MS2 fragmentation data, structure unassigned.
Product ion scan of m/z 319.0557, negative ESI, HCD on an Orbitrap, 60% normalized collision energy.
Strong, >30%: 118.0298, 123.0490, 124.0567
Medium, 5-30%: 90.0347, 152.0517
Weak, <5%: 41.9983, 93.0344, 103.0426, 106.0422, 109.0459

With [M-H]- as the ion type, we get M = 319.0557 + 1.0073 = 320.0630.
Formula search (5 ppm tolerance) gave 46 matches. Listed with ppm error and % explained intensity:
C15H13FN2O3S -0.4 ppm, 100%
C13H7F3N6O -1.1 ppm, 100%
C8H13FN8OS2 -2.5 ppm, 100%
C12H11F3N2O5 +3.0 ppm, 100%
Product-ion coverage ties C15H13FN2O3S with C13H7F3N6O; formula assigned as C15H13FN2O3S (-0.4 ppm, RDBE 10).
Assign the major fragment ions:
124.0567 C7H7FN-, loss of C8H5NO3S
118.0298 C7H4NO-, loss of C8H8FNO2S
90.0347 C6H4N-, loss of C9H8FNO3S
Annotation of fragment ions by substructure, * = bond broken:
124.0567 *Nc1ccc(C)c(F)c1
118.0298 *c1noc2ccccc12
Compound: Cc1ccc(NS(=O)(=O)Cc2noc3ccccc23)cc1F; Formula: C15H13FN2O3S
